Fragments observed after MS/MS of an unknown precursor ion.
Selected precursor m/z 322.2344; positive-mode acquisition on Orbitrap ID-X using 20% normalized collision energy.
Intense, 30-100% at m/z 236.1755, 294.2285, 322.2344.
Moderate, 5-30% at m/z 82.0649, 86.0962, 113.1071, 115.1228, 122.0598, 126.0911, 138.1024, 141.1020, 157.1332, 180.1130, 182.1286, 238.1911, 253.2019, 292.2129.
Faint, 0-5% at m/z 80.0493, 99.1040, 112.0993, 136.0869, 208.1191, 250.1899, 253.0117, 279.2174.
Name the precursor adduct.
[M+H]+
Elemental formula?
C15H27N7O
Structure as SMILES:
CCN1CCN(C(=O)CC2CCN(c3nnnn3C)CC2)CC1
